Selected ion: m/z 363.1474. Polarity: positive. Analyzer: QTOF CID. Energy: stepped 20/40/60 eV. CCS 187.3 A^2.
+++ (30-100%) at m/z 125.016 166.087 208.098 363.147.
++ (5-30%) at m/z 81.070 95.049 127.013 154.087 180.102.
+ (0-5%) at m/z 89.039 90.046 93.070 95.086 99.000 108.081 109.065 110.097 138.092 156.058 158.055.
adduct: [M+H]+
neutral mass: 362.1397
candidate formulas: C19H23ClN2O3 (+1.1 ppm), C14H23ClF4N2O2 (+4.7 ppm), C13H21F2N6O2P (-8.4 ppm); 97 CHNOPSFCl formulas within 10 ppm
formula: C19H23ClN2O3
fragments: 208.098 C11H14NO3+; 180.102 C10H14NO2+; 166.087 C9H12NO2+; 156.058 C8H11ClN+; 154.087 C8H12NO2+; 125.016 C7H6Cl+; 95.049 C6H7O+; 81.070 C6H9+
diagnostic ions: 125.016 = chlorobenzyl
name: N-[(3-chlorophenyl)methyl]-3-(1,3-dioxo-octahydro-1H-isoindol-2-yl)-N-methylpropanamide
smiles: CN(Cc1cccc(Cl)c1)C(=O)CCN1C(=O)C2CCCCC2C1=O
